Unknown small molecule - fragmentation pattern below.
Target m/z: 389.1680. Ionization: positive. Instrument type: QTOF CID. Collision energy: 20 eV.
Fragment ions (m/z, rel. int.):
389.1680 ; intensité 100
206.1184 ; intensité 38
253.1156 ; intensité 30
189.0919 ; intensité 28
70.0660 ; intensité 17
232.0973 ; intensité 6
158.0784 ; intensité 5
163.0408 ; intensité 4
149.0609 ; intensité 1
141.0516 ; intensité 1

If [M+H]+ is correct, the neutral compound is 389.1680 - 1.0073 = 388.1607 Da.
Accurate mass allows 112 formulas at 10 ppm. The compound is C21H22F2N2O3 (+2.3 ppm, 11 rings plus double bonds).
Fragment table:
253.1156 C13H15F2N2O+, loss of C8H8O2
232.0973 C13H14NO3+, loss of C8H9F2N
158.0784 C8H10F2N+, loss of C13H13NO3
70.0660 C4H8N+, loss of C17H15F2NO3; pyrrolinium (proline/pyrrolidine immonium)
Bond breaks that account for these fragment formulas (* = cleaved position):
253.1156 *C1CCCN1C(=O)NCc1ccc(C(F)F)cc1
232.0973 *C(=O)N1CCCC1c1cccc2c1OCCO2
158.0784 *NCc1ccc(C(F)F)cc1
70.0660 *C1CCCN1*
Output: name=N-{[4-(difluoromethyl)phenyl]methyl}-2-(2,3-dihydro-1,4-benzodioxin-5-yl)pyrrolidine-1-carboxamide; formula=C21H22F2N2O3; smiles=O=C(NCc1ccc(C(F)F)cc1)N1CCCC1c1cccc2c1OCCO2
